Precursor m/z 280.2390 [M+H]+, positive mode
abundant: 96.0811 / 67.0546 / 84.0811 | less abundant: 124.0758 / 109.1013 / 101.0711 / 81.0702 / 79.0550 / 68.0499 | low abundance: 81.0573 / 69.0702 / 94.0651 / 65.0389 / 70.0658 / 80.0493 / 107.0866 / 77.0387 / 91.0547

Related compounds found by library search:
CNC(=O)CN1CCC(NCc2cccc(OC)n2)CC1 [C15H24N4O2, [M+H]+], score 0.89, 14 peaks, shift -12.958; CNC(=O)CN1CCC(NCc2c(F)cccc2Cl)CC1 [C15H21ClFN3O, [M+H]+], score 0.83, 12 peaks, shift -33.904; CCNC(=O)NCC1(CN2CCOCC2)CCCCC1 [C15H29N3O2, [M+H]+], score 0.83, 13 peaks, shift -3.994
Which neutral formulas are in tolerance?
C13H30FN3O2 (-1.7 ppm), C16H29N3O (+2.4 ppm), C9H26FN9 (+7.9 ppm)
Suggest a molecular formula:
C16H29N3O
Label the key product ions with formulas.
124.0758 C7H10NO+, 109.1013 C8H13+, 96.0811 C6H10N+, 84.0811 C5H10N+, 67.0546 C5H7+
Which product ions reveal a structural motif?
84.0811 = tetrahydropyridinium (piperidine type)
What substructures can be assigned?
amide; secondary amine; tertiary amine; piperidine
Structural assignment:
CNC(=O)CN1CCC(NC2CCC3CCC2C3)CC1
Name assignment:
2-[4-({bicyclo[3.2.1]octan-2-yl}amino)piperidin-1-yl]-N-methylacetamide
Instrument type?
Bruker timsTOF Pro 2
CE:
60 eV
Collision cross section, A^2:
168.7
